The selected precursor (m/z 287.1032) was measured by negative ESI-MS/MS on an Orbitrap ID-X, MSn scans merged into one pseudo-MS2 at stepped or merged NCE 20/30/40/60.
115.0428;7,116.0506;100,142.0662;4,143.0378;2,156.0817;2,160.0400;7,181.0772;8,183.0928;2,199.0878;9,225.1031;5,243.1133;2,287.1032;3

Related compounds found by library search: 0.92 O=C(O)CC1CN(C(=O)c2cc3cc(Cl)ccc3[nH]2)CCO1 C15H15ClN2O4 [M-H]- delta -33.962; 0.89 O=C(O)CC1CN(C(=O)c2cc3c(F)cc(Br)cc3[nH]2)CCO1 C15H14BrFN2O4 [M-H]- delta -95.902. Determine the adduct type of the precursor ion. [M-H]-. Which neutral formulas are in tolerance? C15H16N2O4 (-1.8 ppm), C10H16F4N2O3 (+2.7 ppm), C8H16N8O2S (-4.2 ppm), C15H19ClF2O (+4.3 ppm); 16 CHNOPSFCl formulas within 5 ppm. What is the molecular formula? C15H16N2O4. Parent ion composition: C15H15N2O4-. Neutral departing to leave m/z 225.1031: CH2O3. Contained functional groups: carboxylic acid; amide; benzene ring; indole; morpholine. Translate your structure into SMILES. O=C(O)CC1CN(C(=O)c2cc3ccccc3[nH]2)CCO1.
